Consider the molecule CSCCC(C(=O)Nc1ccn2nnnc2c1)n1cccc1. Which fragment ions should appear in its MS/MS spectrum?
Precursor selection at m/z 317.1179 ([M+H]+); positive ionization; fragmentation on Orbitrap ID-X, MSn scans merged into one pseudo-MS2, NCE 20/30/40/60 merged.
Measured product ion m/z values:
mz = 61.0105,106.0650,213.1135,185.0822,241.1085,174.0661,213.0772
rel. int. = 100,64,42,37,30,22,18
annotation = C2H5S+,C7H8N+,-,-,-,-,-
